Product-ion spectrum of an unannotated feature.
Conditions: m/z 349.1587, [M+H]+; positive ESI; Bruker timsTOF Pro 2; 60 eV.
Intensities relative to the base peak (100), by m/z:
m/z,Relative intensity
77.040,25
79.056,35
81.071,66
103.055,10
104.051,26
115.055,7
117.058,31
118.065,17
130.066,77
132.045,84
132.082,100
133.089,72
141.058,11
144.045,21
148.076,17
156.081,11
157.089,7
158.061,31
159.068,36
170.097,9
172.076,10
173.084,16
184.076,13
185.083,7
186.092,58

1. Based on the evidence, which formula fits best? C18H24N2O3S
2. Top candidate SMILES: CN(C)S(=O)(=O)c1ccc2c(c1)CCCN2C(=O)C1CC=CCC1
